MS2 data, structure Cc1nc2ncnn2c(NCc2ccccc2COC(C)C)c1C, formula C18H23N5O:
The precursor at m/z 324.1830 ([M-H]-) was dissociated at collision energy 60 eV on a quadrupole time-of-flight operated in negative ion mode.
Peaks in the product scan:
83.0362; 1000 | 119.0359; 237 | 162.0796; 176 | 120.0571; 127 | 107.0361; 101 | 93.0209; 61 | 146.0457; 27 | 82.0280; 25
CCS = 182.5
